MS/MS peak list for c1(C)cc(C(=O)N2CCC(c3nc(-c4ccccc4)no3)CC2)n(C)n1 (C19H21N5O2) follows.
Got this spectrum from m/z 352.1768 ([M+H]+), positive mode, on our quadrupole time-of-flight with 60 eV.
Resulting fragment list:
tall:
123.0560 [C6H7N2O+]
medium:
77.0394 [C6H5+] / 81.0456 [C4H5N2+] / 109.0767 [C6H9N2+] / 145.0402 [C8H5N2O+]
short:
96.0689 [C5H8N2+]
CCS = 178.0
